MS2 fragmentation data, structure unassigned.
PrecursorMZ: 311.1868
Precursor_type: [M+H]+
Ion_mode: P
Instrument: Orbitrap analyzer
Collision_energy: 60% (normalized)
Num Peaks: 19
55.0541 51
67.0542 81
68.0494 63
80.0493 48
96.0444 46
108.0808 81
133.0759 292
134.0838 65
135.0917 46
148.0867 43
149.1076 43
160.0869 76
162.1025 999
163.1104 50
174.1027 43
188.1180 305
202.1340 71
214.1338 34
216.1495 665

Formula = C18H22N4O
Groups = aniline nitrogen; pyridine; pyrrolidine; pyrimidine
Smiles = Cc1cc(N2CCC(COc3ccccn3)C2)nc(C2CC2)n1
